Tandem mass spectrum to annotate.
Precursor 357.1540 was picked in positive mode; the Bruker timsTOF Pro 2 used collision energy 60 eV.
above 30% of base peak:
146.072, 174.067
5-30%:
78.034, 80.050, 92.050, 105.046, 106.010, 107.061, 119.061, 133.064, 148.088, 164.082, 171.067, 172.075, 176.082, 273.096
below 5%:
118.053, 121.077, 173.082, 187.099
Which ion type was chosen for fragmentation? [M+H]+
Which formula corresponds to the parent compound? C16H19F3N4O2
Q: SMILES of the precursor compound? c1c(C(=O)N(CC(F)(F)F)C2CCCOC2)cnc2c1c(C)nn2C
